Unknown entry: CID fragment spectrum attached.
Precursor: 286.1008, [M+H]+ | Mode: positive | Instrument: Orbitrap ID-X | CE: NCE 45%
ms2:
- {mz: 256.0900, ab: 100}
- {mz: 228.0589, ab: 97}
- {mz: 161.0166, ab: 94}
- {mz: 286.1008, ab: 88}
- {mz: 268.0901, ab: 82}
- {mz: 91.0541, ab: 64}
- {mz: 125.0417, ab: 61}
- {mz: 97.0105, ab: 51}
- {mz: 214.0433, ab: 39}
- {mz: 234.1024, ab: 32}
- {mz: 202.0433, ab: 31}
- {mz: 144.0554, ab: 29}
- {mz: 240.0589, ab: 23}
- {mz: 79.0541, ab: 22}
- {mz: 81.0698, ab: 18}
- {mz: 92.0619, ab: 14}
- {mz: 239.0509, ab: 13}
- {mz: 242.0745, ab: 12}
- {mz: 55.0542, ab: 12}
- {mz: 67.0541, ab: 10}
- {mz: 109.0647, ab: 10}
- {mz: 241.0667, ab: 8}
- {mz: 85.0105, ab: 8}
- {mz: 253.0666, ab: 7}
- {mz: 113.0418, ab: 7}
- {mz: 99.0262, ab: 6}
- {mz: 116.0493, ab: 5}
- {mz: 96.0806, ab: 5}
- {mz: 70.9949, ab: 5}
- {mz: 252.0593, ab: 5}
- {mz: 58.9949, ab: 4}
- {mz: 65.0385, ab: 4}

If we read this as [M+H]+, the neutral should be 286.1008 - 1.0073 = 285.0935 Da.
12 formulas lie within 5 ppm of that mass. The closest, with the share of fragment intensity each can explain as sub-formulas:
C15H15N3OS -0.2 ppm, 100%
C9H14F3N3O4 -0.4 ppm, 68%
C14H17ClFNO2 +1.2 ppm, 76%
C13H17FNO3P +1.8 ppm, 58%
C7H19N5O3S2 +2.1 ppm, 56%
Best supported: C15H15N3OS, mass error -0.2 ppm, RDBE 10.
Given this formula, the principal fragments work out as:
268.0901 C15H14N3S+, loss of water (H2O)
256.0900 C14H14N3S+, loss of formaldehyde (CH2O)
242.0745 C13H12N3S+, loss of C2H4O
240.0589 C13H10N3S+, loss of C2H6O
228.0589 C12H10N3S+, loss of C3H6O
214.0433 C11H8N3S+, loss of C4H8O
202.0433 C10H8N3S+, loss of C5H8O
67.0541 C5H7+, loss of C10H9N3OS
55.0542 C4H7+, loss of C11H9N3OS
Substructures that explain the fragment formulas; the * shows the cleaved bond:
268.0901 *CCC(CC*)c1csc(-c2n[nH]c3ccccc23)n1
214.0433 *C(*)c1csc(-c2n[nH]c3ccccc23)n1
202.0433 *c1csc(-c2n[nH]c3ccccc23)n1
Annotation: c1(C2CCOCC2)csc(-c2n[nH]c3ccccc23)n1, C15H15N3OS
